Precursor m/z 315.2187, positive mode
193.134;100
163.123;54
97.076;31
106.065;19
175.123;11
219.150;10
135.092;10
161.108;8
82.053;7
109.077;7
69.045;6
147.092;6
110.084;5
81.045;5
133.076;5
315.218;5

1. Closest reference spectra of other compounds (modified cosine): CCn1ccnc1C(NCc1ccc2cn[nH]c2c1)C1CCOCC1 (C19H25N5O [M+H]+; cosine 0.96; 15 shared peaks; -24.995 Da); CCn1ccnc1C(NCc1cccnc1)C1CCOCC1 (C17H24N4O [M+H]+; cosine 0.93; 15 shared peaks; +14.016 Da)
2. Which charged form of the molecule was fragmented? [M+H]+
3. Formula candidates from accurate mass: C15H27FN4O2 (-1.2 ppm), C10H28ClFN8 (+1.5 ppm), C18H26N4O (+2.4 ppm), C17H31ClN2O (-3.4 ppm), C13H26F4N4 (+6.6 ppm); 13 CHNOPSFCl formulas within 10 ppm
4. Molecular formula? C18H26N4O
5. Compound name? [(1-ethyl-1H-imidazol-2-yl)(oxan-4-yl)methyl][(2-methylpyridin-3-yl)methyl]amine
6. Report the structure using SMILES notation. CCn1ccnc1C(NCc1cccnc1C)C1CCOCC1
7. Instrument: Bruker timsTOF Pro 2
8. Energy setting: stepped 20/40/60 eV
9. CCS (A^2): 173.5
